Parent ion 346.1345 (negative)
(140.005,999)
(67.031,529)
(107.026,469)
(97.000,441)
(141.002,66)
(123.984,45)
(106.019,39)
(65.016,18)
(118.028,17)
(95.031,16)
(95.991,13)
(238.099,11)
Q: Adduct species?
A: [M-H]-
Q: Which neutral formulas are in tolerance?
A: C16H27ClNO3P (+0.2 ppm), C16H21N5O2S (+0.5 ppm), C12H24ClF2N3O4 (-1.6 ppm), C13H28ClFNO4P (-3.1 ppm), C18H19F2N3O2 (-7.9 ppm); 63 CHNOPSFCl formulas within 10 ppm
Q: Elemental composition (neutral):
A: C16H21N5O2S
Q: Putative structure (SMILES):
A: C1CC(Cn2cccn2)N(C(C)C(=O)Nc2sccc2C(N)=O)C1
Q: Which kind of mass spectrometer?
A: Bruker timsTOF Pro 2
Q: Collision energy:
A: 60 eV
Q: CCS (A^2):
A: 181.1
